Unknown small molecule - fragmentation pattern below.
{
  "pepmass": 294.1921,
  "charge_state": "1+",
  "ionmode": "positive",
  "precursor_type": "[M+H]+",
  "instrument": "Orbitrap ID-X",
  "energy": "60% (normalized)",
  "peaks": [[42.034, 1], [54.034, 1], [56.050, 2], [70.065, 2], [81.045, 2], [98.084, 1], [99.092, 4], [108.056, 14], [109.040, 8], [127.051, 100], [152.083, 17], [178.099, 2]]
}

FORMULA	C14H23N5O2
SMILES	C(=O)(CN1CCN(C(=O)c2cn(C)cn2)CC1)NC(C)C
